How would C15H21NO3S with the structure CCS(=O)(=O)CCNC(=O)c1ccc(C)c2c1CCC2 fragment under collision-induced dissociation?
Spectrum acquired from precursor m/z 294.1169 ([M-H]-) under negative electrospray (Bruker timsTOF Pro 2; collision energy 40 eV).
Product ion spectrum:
mz,intensity
93.001,100
63.964,89
78.987,55
174.092,3
